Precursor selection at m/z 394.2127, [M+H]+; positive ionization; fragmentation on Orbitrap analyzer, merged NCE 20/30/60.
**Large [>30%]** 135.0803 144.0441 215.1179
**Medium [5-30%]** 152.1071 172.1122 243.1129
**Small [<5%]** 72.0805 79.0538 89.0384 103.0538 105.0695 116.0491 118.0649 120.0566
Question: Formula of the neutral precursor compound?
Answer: C23H27N3O3
Question: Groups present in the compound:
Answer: amide, methoxy, benzene ring, indole
Question: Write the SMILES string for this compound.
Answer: COc1ccc(CCNC(=O)C(NC(=O)c2cc3ccccc3[nH]2)C(C)C)cc1
Question: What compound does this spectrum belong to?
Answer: EiM08-08651
